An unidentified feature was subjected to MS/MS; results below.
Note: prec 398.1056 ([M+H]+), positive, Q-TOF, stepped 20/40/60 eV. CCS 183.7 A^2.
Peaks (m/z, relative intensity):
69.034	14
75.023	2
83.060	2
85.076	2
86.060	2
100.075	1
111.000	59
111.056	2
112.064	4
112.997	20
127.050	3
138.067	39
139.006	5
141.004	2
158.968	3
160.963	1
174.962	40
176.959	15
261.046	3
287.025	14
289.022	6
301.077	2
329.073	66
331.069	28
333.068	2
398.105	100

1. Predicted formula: C16H20ClN5O3S
2. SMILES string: CC(Cn1cncn1)C(=O)N1CCN(S(=O)(=O)c2ccc(Cl)cc2)CC1
